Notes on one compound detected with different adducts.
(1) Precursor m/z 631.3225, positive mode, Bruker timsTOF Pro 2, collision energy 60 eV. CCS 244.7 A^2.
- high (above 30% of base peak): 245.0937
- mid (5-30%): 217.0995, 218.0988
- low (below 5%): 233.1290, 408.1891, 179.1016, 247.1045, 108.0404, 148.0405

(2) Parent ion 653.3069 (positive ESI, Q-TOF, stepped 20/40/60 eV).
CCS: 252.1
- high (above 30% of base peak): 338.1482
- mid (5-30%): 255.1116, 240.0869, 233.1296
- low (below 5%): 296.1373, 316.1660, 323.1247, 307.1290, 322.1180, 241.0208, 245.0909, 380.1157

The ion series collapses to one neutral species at 315.1576 from 631.3225 as [2M+H]+, 315.1588 from 653.3069 as [2M+Na]+.
Question: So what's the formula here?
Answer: C17H21N3O3
Question: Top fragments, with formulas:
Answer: from the [2M+H]+ precursor, 245.0937 C13H13N2O3+; 233.1290 C13H17N2O2+; 148.0405 C8H6NO2+
Question: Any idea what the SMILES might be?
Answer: COc1ccc(C(=O)N2CCCC2)cc1NCc1cc(C)on1
